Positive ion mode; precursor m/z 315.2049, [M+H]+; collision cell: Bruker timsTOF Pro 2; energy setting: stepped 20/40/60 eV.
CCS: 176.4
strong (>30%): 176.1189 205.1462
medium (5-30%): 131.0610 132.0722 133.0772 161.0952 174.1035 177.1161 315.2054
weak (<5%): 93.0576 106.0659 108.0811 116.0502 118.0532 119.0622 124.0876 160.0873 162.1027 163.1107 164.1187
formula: C15H22N8
smiles: CN(C)c1ccc(C2CCCN2Cc2nnnn2C2CC2)nn1
